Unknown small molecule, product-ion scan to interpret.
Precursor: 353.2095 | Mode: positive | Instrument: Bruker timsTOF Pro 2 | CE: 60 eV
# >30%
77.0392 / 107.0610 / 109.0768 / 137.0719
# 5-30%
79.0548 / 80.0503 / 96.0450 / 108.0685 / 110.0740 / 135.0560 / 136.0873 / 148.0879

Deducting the [M+H]+ adduct from the precursor gives 353.2095 - 1.0073 = 352.2022 Da.
36 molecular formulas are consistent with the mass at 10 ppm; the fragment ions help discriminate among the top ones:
C16H25FN6O2 -0.2 ppm, 100%
C17H29N4O2P -1.7 ppm, 100%
C19H24N6O +3.0 ppm, 100%
Fragment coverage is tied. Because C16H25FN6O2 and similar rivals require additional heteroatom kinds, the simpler C19H24N6O is chosen (+3.0 ppm; RDBE 11).
Formulas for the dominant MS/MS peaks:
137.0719 C7H9N2O+, loss of C12H16N4
109.0768 C6H9N2+, loss of C13H16N4O
108.0685 C6H8N2+, loss of C13H17N4O
107.0610 C6H7N2+, loss of C13H18N4O
77.0392 C6H5+, loss of C13H20N6O
Fragment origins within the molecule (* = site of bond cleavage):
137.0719 *C(=O)c1cc(C)nnc1C
109.0768 *c1cc(C)nnc1C
108.0685 *c1cc(C)nnc1C
107.0610 *c1cc(C)nnc1C
It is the C19H24N6O compound drawn as Cc1cc(C(=O)N2CC(c3nc(C4CC4)n[nH]3)C(C3CC3)C2)c(C)nn1.
